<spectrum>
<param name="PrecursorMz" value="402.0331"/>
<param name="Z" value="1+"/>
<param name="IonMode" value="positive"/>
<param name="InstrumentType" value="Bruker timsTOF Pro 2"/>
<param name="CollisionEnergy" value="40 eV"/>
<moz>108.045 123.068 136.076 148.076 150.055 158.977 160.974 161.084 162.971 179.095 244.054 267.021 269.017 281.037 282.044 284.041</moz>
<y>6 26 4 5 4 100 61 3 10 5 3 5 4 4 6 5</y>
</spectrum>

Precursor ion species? [M+H]+. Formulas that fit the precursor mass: C17H17Cl2NO4S (+0.7 ppm), C12H7F3N7O4P (+2.2 ppm), C15H13ClF5NO2S (-4.4 ppm), C12H11ClF3N3O7 (+5.1 ppm), C17H12N3O5PS (+5.7 ppm); 222 CHNOPSFCl formulas within 10 ppm. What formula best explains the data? C17H17Cl2NO4S. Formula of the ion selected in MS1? C17H18Cl2NO4S+. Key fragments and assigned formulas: 179.095 C10H13NO2+, 158.977 C7H5Cl2+, 148.076 C9H10NO+, 123.068 C7H9NO+, 108.045 C6H6NO+. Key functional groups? amide; sulfone; methoxy; benzene ring; aryl chloride. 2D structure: S(=O)(=O)(Cc1ccc(Cl)cc1Cl)C(C)C(=O)Nc1ccccc1OC.
